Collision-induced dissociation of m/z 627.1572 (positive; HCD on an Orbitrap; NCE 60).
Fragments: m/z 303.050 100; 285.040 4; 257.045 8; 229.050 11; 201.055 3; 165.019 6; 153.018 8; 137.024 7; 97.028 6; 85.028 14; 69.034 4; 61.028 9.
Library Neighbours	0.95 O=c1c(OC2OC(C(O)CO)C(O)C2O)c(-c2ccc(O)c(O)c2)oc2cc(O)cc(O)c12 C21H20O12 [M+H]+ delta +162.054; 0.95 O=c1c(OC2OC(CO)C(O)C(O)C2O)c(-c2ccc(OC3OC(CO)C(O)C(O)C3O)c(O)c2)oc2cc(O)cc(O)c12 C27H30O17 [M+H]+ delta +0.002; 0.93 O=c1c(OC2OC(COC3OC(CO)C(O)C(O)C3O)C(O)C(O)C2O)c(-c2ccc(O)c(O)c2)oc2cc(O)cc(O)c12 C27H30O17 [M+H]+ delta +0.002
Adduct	[M+H]+
Formula	C27H30O17
Fragments	303.050 C15H11O7+, 257.045 C14H9O5+, 165.019 C8H5O4+, 153.018 C7H5O4+, 137.024 C7H5O3+, 97.028 C5H5O2+, 85.028 C4H5O2+, 61.028 C2H5O2+
Np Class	Shikimates and Phenylpropanoids > Flavonoids > Flavonols
Groups	phenol, alcohol, glycoside, benzene ring
Smiles	O=c1c(OC2OC(CO)C(OC3OC(CO)C(O)C(O)C3O)C(O)C2O)c(-c2ccc(O)c(O)c2)oc2cc(O)cc(O)c12
Reported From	Prunus persica, Prunus dulcis, Prunus avium
